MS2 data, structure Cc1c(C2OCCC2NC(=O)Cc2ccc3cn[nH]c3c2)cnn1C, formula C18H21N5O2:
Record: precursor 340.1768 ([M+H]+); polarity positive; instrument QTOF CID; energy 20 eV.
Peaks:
86.061 50, 97.077 51, 131.062 38, 152.119 22, 159.056 103, 164.119 167, 165.103 78, 182.130 945, 244.109 999, 322.167 86, 340.178 613
Collision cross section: 173.3
